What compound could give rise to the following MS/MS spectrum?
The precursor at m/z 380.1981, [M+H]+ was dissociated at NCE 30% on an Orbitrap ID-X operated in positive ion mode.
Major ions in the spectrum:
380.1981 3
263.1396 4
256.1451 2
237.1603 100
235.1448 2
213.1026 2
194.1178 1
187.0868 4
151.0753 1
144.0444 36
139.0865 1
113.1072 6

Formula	C22H25N3O3
Smiles	COc1ccc(OCCN2CCN(C(=O)c3cc4ccccc4[nH]3)CC2)cc1
